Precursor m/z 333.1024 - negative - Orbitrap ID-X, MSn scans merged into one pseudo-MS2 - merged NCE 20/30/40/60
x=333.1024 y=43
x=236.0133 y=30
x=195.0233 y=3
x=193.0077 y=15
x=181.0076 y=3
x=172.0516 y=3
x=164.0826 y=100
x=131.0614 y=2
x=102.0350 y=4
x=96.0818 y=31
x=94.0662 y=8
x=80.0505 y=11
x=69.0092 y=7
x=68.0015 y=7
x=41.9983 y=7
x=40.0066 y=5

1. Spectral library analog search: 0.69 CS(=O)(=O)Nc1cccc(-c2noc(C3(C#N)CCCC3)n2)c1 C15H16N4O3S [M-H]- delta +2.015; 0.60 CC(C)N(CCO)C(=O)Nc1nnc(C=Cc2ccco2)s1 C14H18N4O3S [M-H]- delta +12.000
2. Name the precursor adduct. [M-H]-
3. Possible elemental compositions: C15H18N4O3S (-0.9 ppm), C11H22F3N2O2PS (+1.5 ppm), C15H21ClF2N2S (+4.4 ppm); 38 CHNOPSFCl formulas within 5 ppm
4. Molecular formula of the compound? C15H18N4O3S
5. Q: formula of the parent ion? C15H17N4O3S-
6. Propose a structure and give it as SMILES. CCC(C#N)(CC)c1nc(Cc2cccc(S(N)(=O)=O)c2)no1
